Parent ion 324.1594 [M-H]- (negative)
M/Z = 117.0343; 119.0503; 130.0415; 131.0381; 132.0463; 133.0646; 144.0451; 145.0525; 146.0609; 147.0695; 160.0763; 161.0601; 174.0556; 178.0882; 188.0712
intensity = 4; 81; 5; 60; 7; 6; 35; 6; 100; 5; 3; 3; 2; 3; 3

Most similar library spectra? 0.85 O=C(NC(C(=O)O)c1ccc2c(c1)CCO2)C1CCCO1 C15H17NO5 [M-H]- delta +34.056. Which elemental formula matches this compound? C20H23NO3. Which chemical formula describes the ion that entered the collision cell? C20H22NO3-. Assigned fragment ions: 146.0609 C9H8NO-, 144.0451 C9H6NO-, 132.0463 C8H6NO-, 131.0381 C8H5NO-, 119.0503 C8H7O-. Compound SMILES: COc1cccc(C(C)CC(=O)N2CCc3ccc(O)cc3C2)c1. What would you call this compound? 1-(7-hydroxy-1,2,3,4-tetrahydroisoquinolin-2-yl)-3-(3-methoxyphenyl)butan-1-one. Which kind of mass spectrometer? Bruker timsTOF Pro 2. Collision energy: 60 eV. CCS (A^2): 176.1.
